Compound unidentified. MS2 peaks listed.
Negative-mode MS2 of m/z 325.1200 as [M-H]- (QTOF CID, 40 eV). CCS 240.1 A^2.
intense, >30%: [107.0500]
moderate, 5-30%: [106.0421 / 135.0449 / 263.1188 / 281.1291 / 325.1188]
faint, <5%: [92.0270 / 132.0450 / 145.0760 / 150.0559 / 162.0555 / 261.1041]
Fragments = 281.1291 C17H17N2O2-; 135.0449 C8H7O2-; 107.0500 C7H7O-
Formula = C18H18N2O4
Rdbe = 11
Groups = amide, phenol, carbamate, benzene ring
Name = 2-hydroxy-4-methyl-N-{[3-(2-oxo-1,3-oxazolidin-3-yl)phenyl]methyl}benzamide
Smiles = Cc1ccc(C(=O)NCc2cccc(N3CCOC3=O)c2)c(O)c1
